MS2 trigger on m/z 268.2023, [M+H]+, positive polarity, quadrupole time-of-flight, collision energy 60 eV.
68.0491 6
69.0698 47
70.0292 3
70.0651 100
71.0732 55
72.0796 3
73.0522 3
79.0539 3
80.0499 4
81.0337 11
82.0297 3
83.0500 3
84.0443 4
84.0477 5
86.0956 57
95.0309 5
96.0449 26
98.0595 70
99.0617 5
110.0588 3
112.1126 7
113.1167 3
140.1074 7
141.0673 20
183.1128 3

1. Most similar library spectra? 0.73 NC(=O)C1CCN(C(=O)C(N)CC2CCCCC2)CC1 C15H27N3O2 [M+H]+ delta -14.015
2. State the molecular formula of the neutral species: C14H25N3O2
3. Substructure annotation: lactam, urea
4. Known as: 3-(2,2-dimethylcyclopropyl)-1-[(5-oxo-1-propylpyrrolidin-3-yl)methyl]urea
5. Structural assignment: CCCN1CC(CNC(=O)NC2CC2(C)C)CC1=O
